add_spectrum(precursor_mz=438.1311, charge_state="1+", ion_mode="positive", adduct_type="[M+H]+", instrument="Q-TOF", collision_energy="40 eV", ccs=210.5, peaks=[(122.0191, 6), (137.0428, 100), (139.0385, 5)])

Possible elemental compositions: C23H23N3O2S2 (+1.5 ppm), C20H22ClF2N5S (-3.3 ppm), C22H20ClN5O3 (-3.8 ppm); 232 CHNOPSFCl formulas within 10 ppm
Molecular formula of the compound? C23H23N3O2S2
Main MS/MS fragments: 137.0428 C8H9S+; 122.0191 C7H6S+
Structure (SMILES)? COc1ccc(-c2cc3nc(CN(C)Cc4ccc(SC)cc4)[nH]c(=O)c3s2)cc1
